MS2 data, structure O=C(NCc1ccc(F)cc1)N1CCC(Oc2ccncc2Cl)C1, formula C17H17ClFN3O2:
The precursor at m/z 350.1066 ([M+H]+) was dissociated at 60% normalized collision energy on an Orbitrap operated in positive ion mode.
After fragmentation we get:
**high (above 30% of base peak)** 70.0648 / 109.0444
**mid (5-30%)** 130.0050 / 96.0439
**low (below 5%)** 68.0491
